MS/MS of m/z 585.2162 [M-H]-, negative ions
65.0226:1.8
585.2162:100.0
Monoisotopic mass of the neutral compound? 586.2250. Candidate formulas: C23H34N6O12 (0.0 ppm), C32H34N4O5S (-2.6 ppm), C18H42ClF2N8O3PS2 (+3.3 ppm), C27H34N6O7S (+4.3 ppm); 324 CHNOPSFCl formulas within 5 ppm. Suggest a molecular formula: C32H34N4O5S. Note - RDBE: 18. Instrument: Orbitrap ID-X. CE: NCE 20%.
